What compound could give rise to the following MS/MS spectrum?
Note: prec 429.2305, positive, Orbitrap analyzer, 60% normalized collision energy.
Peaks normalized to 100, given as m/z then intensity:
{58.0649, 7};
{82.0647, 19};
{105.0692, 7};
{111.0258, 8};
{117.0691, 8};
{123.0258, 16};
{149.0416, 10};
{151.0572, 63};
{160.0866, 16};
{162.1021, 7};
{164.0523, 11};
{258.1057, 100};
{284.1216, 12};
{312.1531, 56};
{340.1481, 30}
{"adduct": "[M+H]+", "formula": "C23H32N4O2S", "smiles": "N(CCCOC)C(=O)C1CCN(c2ccc(Sc3ccc(C(C)C)cc3)nn2)CC1", "name": "N-(3-METHOXYPROPYL)-1-(6-{[4-(PROPAN-2-YL)PHENYL]SULFANYL}PYRIDAZIN-3-YL)PIPERIDINE-4-CARBOXAMIDE"}
